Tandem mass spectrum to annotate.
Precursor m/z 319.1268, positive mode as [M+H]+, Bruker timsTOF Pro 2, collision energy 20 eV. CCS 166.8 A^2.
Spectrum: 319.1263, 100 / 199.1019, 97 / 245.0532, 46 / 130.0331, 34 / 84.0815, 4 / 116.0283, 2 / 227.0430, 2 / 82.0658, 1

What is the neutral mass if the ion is [M+H]+? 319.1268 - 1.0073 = 318.1195 Da.
formula_candidates=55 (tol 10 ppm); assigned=C12H22N4O2S2; error=+3.5 ppm; rdbe=4
Breaking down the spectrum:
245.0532 C8H13N4OS2+, loss of C4H10O
199.1019 C8H15N4S+, loss of C4H8O2S
130.0331 C5H8NOS+, loss of C7H15N3OS
84.0815 C5H10N+, loss of C7H13N3O2S2; tetrahydropyridinium (piperidine type)
Product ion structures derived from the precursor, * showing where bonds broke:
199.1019 *N1CCC(Nc2nc(C)ns2)CC1
84.0815 *C1CCN(*)CC1
Compound: Cc1nsc(NC2CCN(S(=O)(=O)C(C)(C)C)CC2)n1; Formula: C12H22N4O2S2
